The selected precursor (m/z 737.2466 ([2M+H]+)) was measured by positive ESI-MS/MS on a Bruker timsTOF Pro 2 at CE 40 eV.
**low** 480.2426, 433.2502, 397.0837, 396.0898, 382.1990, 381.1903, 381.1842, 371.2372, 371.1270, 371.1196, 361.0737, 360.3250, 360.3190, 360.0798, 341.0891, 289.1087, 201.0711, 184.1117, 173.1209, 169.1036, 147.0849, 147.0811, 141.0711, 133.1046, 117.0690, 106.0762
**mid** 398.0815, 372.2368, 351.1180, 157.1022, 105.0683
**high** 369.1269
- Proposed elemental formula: C20H20N2O3S
- Title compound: 3-({3,4-dihydrospiro[2-benzopyran-1,4'-piperidin]-1'-yl}sulfonyl)benzonitrile
- Structure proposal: N#Cc1cccc(S(=O)(=O)N2CCC3(CC2)OCCc2ccccc23)c1
